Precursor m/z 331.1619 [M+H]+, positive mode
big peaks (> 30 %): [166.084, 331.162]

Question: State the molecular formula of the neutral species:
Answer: C16H21F3N2O2
Question: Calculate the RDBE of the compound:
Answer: 6
Question: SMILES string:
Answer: CCOc1ccc(NC(=O)CN2CCC(C(F)(F)F)CC2)cc1
Question: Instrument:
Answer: Orbitrap ID-X
Question: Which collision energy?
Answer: 20% (normalized)
